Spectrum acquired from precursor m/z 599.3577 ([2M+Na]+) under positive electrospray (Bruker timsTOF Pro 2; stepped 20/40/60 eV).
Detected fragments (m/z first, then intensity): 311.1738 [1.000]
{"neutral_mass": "288.1838", "formula": "C17H24N2O2"}
